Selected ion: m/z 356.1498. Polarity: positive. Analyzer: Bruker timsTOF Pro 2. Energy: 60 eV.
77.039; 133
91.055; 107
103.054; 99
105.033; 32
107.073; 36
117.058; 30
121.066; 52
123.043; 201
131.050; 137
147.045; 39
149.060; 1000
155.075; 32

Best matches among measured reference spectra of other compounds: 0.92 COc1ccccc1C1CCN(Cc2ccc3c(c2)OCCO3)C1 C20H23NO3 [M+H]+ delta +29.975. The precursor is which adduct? [M+H]+. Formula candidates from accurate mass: C21H25NS2 (-0.9 ppm), C20H21NO5 (+1.6 ppm), C15H22ClF4N3 (-3.7 ppm), C10H19F6N5O2 (-5.0 ppm), C13H23F6NOS (+5.8 ppm); 64 CHNOPSFCl formulas within 10 ppm. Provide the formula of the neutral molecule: C20H21NO5. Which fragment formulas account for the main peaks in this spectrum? 149.060 C9H9O2+, 131.050 C9H7O+, 123.043 C7H7O2+, 91.055 C7H7+, 77.039 C6H5+. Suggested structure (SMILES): COC(=O)c1ccc(C)c(NC(=O)CCc2ccc3c(c2)OCCO3)c1.
